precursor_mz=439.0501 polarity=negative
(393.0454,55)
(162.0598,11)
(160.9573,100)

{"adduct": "[M+HCOO]-", "candidate_formulas": "C15H20Cl2N2O4S (-0.5 ppm), C11H21ClFN2O6PS (-2.9 ppm), C12H11FN10OS2 (-6.0 ppm), C12H17ClFN6O2PS (-6.3 ppm), C17H16ClFN4S2 (+7.6 ppm); 223 CHNOPSFCl formulas within 10 ppm", "formula": "C15H20Cl2N2O4S", "precursor_ion": "C16H21Cl2N2O6S-", "fragments": "393.0454 C15H19Cl2N2O4S-; 162.0598 C6H12NO2S-; 160.9573 C6H3Cl2O-", "smiles": "CC1CCN(C(=O)NCCOc2ccc(Cl)c(Cl)c2)CCS1(=O)=O", "instrument": "Bruker timsTOF Pro 2", "collision_energy": "20 eV", "ccs": "196.8"}
